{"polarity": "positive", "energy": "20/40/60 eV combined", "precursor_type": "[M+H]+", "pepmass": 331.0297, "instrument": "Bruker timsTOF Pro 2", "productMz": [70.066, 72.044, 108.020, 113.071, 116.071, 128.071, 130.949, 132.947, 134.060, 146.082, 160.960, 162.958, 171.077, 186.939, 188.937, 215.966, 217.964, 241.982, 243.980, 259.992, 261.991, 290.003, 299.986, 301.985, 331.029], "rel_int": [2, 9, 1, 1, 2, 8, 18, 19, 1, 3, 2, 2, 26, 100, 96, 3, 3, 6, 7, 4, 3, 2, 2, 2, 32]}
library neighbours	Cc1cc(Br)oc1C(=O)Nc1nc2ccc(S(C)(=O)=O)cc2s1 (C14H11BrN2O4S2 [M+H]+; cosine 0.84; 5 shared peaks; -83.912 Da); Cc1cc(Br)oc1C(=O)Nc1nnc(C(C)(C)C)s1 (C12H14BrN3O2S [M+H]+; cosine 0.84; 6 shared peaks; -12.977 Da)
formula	C12H15BrN2O4
smiles	CNC(=O)COC1CN(C(=O)c2oc(Br)cc2C)C1
